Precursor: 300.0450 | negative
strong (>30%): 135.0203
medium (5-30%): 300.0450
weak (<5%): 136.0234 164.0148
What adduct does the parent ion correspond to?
[M-H]-
Candidate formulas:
C8H10F3N3O6 (+0.4 ppm), C14H11N3O3S (+0.5 ppm), C8H17Cl2N5OS (-2.7 ppm), C10H15F3NO2PS (+3.2 ppm); 54 CHNOPSFCl formulas within 10 ppm
Assigned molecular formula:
C14H11N3O3S
Main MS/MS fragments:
135.0203 C6H3N2O2-
Candidate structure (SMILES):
Cc1sc(-c2ccco2)nc1C(=O)Nc1ncccc1O
Which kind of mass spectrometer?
Bruker timsTOF Pro 2
CE:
20 eV
CCS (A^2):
169.0
